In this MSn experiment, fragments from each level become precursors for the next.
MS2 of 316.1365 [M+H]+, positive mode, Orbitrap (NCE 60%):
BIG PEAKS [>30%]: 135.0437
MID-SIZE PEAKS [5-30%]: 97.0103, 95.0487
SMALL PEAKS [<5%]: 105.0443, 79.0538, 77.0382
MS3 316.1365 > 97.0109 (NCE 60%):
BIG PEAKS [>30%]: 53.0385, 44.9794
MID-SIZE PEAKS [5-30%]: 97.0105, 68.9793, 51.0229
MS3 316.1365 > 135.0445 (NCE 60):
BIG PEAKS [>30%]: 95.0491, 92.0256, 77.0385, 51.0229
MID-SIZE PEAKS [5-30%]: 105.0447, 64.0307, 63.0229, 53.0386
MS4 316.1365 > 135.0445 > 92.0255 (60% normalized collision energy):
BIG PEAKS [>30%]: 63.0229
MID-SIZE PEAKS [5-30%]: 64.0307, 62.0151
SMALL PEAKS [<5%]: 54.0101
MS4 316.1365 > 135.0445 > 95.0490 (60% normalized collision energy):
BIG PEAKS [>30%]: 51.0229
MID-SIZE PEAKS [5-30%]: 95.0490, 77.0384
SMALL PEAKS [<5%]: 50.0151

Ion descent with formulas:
C18H22NO2S+ -(C13H17NO2)-> C5H5S+
C18H22NO2S+ -(C10H15NS)-> C8H7O2+ -(C2H3O)-> C6H4O+
C18H22NO2S+ -(C10H15NS)-> C8H7O2+ -(C2O)-> C6H7O+
FORMULA	C18H21NO2S
SMILES	COc1ccccc1C(=O)NCC1(c2ccsc2)CCCC1
